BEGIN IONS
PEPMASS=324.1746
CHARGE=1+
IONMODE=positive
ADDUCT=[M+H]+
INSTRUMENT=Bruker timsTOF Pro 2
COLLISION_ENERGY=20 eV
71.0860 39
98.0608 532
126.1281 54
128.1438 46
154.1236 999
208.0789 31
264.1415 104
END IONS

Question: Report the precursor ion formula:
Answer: C16H26N3O2S+
Question: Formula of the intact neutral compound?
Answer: C16H25N3O2S
Question: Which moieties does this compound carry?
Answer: amide; urea; thiophene
Question: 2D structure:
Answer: CC(C)CCN(C(=O)CC(NC(N)=O)c1cccs1)C1CC1
